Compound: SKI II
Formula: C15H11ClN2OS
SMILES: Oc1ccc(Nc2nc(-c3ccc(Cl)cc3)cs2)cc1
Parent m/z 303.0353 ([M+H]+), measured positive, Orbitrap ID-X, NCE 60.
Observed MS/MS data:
# m/z,Abundance
268.0667,0.136
267.0589,0.244
174.0247,1.000
167.9796,0.667
165.0238,0.185
151.0197,0.113
149.0293,0.510
134.0184,0.589
125.0152,0.194
109.0521,0.186
108.0443,0.156
104.0494,0.123
